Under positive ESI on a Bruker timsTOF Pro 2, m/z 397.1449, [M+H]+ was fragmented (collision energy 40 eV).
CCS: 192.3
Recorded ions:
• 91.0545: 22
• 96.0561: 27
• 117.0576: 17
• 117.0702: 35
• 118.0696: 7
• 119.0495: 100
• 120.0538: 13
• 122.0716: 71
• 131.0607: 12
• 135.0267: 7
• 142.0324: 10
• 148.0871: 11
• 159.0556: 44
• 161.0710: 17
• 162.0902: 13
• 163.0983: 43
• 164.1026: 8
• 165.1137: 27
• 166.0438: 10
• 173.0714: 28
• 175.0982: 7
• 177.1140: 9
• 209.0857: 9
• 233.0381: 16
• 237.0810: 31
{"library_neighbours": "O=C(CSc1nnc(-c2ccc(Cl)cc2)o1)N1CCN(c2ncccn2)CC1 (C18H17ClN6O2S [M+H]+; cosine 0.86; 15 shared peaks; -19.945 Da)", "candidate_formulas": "C19H20N6O2S (+2.0 ppm), C24H22F2OS (+4.2 ppm), C15H20N6O7 (-4.4 ppm), C14H28F3O5PS (+7.3 ppm); 157 CHNOPSFCl formulas within 10 ppm", "formula": "C19H20N6O2S", "precursor_ion": "C19H21N6O2S+", "fragments": "237.0810 C10H13N4OS+, 165.1137 C8H13N4+, 163.0983 C8H11N4+, 161.0710 C9H9N2O+, 159.0556 C9H7N2O+, 122.0716 C6H8N3+, 96.0561 C4H6N3+, 91.0545 C7H7+", "rdbe": "13", "groups": "amide; thioether; benzene ring; piperazine; pyrimidine", "smiles": "Cc1ccc(-c2nnc(SCC(=O)N3CCN(c4ncccn4)CC3)o2)cc1", "name": "2-{[5-(4-methylphenyl)-1,3,4-oxadiazol-2-yl]sulfanyl}-1-[4-(pyrimidin-2-yl)piperazin-1-yl]ethan-1-one"}
